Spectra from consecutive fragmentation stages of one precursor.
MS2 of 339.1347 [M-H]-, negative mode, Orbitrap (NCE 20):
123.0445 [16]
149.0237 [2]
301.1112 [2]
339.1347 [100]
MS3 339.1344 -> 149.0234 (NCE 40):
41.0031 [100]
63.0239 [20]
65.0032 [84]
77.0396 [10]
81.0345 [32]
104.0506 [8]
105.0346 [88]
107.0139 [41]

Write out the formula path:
C19H19N2O4- -(C11H14N2O)-> C8H5O3-
FORMULA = C19H20N2O4
SMILES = c1cccc(C(=O)N2CCCC2)c1NC(=O)c1c(C)cc(=O)oc1C
